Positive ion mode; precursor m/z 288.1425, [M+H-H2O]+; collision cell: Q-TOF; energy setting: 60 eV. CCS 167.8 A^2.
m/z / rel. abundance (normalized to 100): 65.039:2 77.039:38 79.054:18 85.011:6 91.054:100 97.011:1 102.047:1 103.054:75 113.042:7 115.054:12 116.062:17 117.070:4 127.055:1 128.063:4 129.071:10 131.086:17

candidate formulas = C14H24FNO3S (-1.0 ppm), C17H23NO2S (+2.7 ppm), C14H22ClF2N3 (-4.1 ppm), C9H19F4N5O2 (-5.6 ppm); 23 CHNOPSFCl formulas within 10 ppm
formula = C17H23NO2S
diagnostic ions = 77.039 = phenyl
rdbe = 7
smiles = O=C(NCC1(O)CCSCC1)C1(c2ccccc2)CCC1
